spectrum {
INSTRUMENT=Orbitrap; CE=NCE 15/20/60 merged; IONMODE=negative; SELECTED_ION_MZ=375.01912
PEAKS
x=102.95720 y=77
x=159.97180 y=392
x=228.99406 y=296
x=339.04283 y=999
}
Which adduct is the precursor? [M+Cl]-. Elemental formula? C14H14Cl2N4O2. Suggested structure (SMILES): Cc1noc(C2CN(CC(=O)Nc3ccc(Cl)c(Cl)c3)C2)n1.
